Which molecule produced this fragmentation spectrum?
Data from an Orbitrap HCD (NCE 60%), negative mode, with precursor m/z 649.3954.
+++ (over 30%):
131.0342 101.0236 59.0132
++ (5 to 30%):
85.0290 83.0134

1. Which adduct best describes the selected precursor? [M+HCOO]-
2. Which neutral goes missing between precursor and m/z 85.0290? C32H52O8
3. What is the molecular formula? C35H56O8
4. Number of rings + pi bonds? 8
5. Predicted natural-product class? Terpenoids > Triterpenoids
6. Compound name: ziyuglycoside II
7. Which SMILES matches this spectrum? CC1CCC2(C(=O)O)CCC3(C)C(=CCC4C5(C)CCC(OC6OCC(O)C(O)C6O)C(C)(C)C5CCC43C)C2C1(C)O
